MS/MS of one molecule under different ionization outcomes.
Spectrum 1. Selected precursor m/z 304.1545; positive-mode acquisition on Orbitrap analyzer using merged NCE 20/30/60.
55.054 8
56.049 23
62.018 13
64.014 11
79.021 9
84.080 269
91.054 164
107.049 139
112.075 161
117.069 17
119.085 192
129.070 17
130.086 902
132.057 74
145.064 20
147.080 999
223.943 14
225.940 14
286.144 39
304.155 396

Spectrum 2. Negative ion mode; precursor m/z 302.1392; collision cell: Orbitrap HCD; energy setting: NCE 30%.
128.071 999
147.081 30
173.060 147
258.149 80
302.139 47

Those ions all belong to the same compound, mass 303.1472 from 304.1545 as [M+H]+, 303.1465 from 302.1392 as [M-H]-.
FORMULA	C17H21NO4
FRAGMENTS	from the [M-H]- precursor, 258.149 C16H20NO2-; 173.060 C11H9O2-; 128.071 C6H10NO2-
SMILES	c12c(O)cccc1C(C(=O)N1CCCC(C(=O)O)C1)CCC2
